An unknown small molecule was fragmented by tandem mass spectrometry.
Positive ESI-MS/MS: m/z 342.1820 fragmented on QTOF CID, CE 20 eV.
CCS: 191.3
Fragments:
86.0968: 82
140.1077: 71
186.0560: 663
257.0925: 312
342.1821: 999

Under [M+H]+, neutral M equals 342.1820 - 1.0073 = 341.1747 Da.
Exam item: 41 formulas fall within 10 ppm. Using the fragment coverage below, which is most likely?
C12H23N9OS +0.3 ppm, 100%
C19H23N3O3 +2.3 ppm, 100%
C9H21F2N9O3 +3.5 ppm, 100%
C14H24ClN7O +4.8 ppm, 100%
Rather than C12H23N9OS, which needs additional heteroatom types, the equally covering C19H23N3O3 is selected (+2.3 ppm, RDBE 10).
Assign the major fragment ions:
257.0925 C14H13N2O3+, loss of piperidine (C5H11N)
186.0560 C11H8NO2+, loss of C8H16N2O
140.1077 C8H14NO+, loss of C11H10N2O2
86.0968 C5H12N+, loss of C14H12N2O3
Cleaved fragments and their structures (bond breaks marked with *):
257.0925 *C(=O)CCNC(=O)c1ccc(-c2ccco2)nc1C
186.0560 *C(=O)c1ccc(-c2ccco2)nc1C
140.1077 *CCC(=O)N1CCCCC1
86.0968 *N1CCCCC1
The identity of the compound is Cc1nc(-c2ccco2)ccc1C(=O)NCCC(=O)N1CCCCC1, formula C19H23N3O3.
